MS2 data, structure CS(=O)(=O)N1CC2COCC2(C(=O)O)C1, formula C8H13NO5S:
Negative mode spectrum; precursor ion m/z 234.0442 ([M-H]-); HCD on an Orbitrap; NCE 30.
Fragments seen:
(190.054,100)
(156.066,56)
(93.996,37)
(78.985,31)
(234.043,25)
(160.043,14)
(83.050,8)
(120.012,6)
(63.962,2)
